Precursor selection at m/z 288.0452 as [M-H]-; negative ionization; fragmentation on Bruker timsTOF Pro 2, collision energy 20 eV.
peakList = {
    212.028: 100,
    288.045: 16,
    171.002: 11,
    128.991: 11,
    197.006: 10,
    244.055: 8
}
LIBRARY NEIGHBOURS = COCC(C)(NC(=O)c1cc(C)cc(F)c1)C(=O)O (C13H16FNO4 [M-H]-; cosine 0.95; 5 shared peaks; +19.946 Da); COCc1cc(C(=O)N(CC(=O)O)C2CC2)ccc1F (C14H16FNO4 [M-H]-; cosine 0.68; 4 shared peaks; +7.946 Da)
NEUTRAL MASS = 289.0517
FORMULA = C12H13ClFNO4
FRAGMENTS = 244.055 C11H12ClFNO2-; 212.028 C10H8ClFNO-; 128.991 C6H3ClF-
RDBE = 6
SMILES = C(=O)(O)C(C)(COC)NC(=O)c1ccc(Cl)c(F)c1
